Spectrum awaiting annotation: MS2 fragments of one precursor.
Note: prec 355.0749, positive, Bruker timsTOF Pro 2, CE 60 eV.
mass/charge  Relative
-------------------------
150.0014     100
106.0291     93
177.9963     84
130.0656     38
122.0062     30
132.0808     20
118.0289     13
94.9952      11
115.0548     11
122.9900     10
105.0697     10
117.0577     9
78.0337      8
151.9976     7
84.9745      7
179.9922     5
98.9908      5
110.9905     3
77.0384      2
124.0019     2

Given [M+H]+, one obtains M = 355.0749 - 1.0073 = 354.0676 Da.
Of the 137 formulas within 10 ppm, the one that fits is C18H14N2O4S (+0.6 ppm, RDBE 13).
With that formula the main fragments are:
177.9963 C8H4NO2S+, loss of C10H11NO2
150.0014 C7H4NOS+, loss of C11H11NO3
132.0808 C9H10N+, loss of C9H5NO4S
130.0656 C9H8N+, loss of C9H7NO4S
122.0062 C6H4NS+, loss of C12H11NO4
117.0577 C8H7N+, loss of C10H8NO4S
115.0548 C9H7+, loss of C9H8N2O4S
105.0697 C8H9+, loss of C10H6N2O4S
Interpreted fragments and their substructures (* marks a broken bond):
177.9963 *C(=O)c1csc(-c2ccoc2)n1
150.0014 *c1csc(-c2ccoc2)n1
132.0808 *C1Cc2ccccc2CN1*
130.0656 *C1Cc2ccccc2CN1*
Everything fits 2-[2-(furan-3-yl)-1,3-thiazole-4-carbonyl]-1,2,3,4-tetrahydroisoquinoline-3-carboxylic acid, C18H14N2O4S, SMILES c1cccc2c1CC(C(=O)O)N(C(=O)c1csc(-c3ccoc3)n1)C2.
